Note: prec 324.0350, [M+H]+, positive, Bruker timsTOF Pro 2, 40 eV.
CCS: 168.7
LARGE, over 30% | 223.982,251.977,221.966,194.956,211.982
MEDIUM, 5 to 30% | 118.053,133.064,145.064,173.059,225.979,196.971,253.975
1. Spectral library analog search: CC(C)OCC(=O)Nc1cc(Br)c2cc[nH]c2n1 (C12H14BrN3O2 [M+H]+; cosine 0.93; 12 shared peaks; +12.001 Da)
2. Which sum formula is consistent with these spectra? C13H14BrN3O2
3. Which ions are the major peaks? 251.977 C9H7BrN3O+, 223.982 C8H7BrN3+, 221.966 C8H5BrN3+
4. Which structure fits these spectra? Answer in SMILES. O=C(COCC1CC1)Nc1cc(Br)c2cc[nH]c2n1
